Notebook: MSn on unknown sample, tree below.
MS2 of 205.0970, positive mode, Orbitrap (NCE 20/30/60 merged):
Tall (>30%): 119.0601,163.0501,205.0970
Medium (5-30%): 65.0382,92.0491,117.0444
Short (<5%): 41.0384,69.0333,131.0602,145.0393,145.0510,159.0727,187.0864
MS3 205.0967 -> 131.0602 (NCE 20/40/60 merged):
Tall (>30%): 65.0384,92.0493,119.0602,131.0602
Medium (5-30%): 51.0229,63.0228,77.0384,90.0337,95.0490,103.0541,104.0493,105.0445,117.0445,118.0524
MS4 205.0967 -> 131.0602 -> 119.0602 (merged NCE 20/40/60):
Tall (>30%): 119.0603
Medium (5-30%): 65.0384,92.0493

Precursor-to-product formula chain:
C11H13N2O2+ -(C3H6O2)-> C8H7N2+ -(C)-> C7H7N2+
{"adduct": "[M+H]+", "formula": "C11H12N2O2", "smiles": "CC(C)n1cnc2cc(C(=O)O)ccc21"}
